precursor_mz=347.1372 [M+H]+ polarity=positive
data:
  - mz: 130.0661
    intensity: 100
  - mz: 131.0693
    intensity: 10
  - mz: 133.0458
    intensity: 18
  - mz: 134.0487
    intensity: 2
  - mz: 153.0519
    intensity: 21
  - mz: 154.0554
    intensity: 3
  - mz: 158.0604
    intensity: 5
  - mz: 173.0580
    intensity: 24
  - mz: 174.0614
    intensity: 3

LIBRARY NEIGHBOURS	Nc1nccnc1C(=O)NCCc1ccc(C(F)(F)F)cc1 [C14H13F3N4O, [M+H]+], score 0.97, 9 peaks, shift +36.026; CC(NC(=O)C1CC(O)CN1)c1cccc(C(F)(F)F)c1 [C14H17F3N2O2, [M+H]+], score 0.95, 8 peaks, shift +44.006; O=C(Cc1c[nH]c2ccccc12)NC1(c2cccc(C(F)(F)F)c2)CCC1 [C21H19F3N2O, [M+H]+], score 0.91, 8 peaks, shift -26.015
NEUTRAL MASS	346.1293
FORMULA	C19H17F3N2O
PRECURSOR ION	C19H18F3N2O+
FRAGMENTS	173.0580 C9H8F3+, 158.0604 C10H8NO+
NAME	2-(1H-indol-3-yl)-N-[(1S)-1-[4-(trifluoromethyl)phenyl]ethyl]acetamide
SMILES	c1cc(C(C)NC(=O)Cc2c[nH]c3ccccc23)ccc1C(F)(F)F
INSTRUMENT	Bruker timsTOF Pro 2
COLLISION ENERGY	40 eV
CCS	181.8
